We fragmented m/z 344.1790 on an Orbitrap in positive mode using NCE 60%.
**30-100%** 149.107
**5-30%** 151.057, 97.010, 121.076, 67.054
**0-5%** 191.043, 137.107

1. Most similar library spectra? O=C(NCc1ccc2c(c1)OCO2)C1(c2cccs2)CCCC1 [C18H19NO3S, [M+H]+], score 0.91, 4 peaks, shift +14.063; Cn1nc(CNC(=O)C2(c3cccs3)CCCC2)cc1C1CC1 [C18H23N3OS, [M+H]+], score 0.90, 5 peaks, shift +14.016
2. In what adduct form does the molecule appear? [M+H]+
3. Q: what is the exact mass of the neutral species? 343.1718
4. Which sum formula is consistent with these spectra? C19H25N3OS
5. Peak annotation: 151.057 C9H11S+, 149.107 C9H13N2+, 97.010 C5H5S+
6. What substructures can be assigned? amide, thiophene, pyrazole
7. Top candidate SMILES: Cn1nc(CNC(=O)C2(c3cccs3)CCCC2)c2c1CCCC2
